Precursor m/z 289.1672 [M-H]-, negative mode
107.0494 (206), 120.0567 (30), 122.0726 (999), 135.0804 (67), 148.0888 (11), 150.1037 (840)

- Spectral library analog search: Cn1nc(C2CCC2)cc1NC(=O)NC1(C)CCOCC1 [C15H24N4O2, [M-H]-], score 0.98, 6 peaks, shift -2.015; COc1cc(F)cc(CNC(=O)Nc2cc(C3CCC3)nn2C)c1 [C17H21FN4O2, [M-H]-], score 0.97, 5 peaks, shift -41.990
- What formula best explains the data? C15H22N4O2
- SMILES: Cn1nc(C2CCC2)cc1NC(=O)NC1CC2CCC1O2
- Which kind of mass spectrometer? Bruker timsTOF Pro 2
- Which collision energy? 40 eV
- CCS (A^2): 181.3
